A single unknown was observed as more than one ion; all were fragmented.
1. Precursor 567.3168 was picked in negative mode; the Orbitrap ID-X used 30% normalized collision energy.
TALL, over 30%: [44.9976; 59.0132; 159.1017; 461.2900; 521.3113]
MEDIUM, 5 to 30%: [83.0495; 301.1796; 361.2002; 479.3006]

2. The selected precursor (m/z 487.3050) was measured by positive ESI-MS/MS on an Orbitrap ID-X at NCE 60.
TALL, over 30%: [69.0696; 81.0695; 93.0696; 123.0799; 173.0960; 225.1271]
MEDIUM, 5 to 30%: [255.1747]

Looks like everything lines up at 522.3186 from 567.3168 as [M+HCOO]-; 522.3189 from 487.3050 as [M+H-2H2O]+ neutral.
formula	C29H46O8
fragments	from the [M+HCOO]- precursor, 521.3113 C29H45O8-; 461.2900 C27H41O6-; 159.1017 C8H15O3-; 59.0132 C2H3O2-; 44.9976 CHO2-
name	3-O-Acetyl-20-hydroxyecdysone
smiles	CC(=O)OC1CC2C(=O)C=C3C(CCC4(C)C(C(C)(O)C(O)CCC(C)(C)O)CCC34O)C2(C)CC1O
main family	Asteraceae
